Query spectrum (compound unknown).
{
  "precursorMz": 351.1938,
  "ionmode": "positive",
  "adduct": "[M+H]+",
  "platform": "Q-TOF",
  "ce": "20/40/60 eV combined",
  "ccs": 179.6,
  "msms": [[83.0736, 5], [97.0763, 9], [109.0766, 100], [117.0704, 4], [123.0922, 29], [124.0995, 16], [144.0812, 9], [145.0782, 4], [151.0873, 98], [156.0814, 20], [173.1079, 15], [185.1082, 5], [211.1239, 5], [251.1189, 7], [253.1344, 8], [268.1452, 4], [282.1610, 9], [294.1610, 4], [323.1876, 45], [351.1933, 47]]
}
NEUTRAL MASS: 350.1855
FRAGMENTS: 151.0873 C8H11N2O+; 123.0922 C7H11N2+; 109.0766 C6H9N2+
FORMULA: C19H22N6O
GROUPS: amide; benzene ring; pyrazole
SMILES: Cc1nn(C)cc1CCC(=O)N1CC(n2cc(-c3ccccc3)nn2)C1
